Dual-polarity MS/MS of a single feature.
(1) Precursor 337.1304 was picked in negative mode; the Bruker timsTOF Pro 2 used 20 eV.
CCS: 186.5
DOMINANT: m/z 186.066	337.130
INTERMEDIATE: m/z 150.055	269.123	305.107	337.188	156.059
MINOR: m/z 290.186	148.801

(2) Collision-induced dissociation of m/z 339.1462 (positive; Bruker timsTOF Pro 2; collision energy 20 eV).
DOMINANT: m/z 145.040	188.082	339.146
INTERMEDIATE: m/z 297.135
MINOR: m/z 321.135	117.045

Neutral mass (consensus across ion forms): 338.1377 from 337.1304 as [M-H]-, 338.1389 from 339.1462 as [M+H]+
formula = C18H18N4O3
fragments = from the [M-H]- precursor, 305.107 C17H13N4O2-; 156.059 C9H6N3-
smiles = CC(=O)Nc1cccc(OCCNC(=O)c2ccc3[nH]cnc3c2)c1
name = N-[2-(3-acetamidophenoxy)ethyl]-1H-1,3-benzodiazole-5-carboxamide
